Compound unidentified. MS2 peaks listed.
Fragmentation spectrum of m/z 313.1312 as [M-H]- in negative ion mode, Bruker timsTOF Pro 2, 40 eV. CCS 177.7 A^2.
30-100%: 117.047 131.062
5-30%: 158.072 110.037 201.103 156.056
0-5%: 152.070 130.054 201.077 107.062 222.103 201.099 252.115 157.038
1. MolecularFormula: C16H18N4O3
2. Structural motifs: amide, benzene ring, pyrazole
3. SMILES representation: c1cccc(NC(=O)C2CCOCC2)c1-n1ccc(C(N)=O)n1
4. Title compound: 1-[2-(oxane-4-amido)phenyl]-1H-pyrazole-3-carboxamide
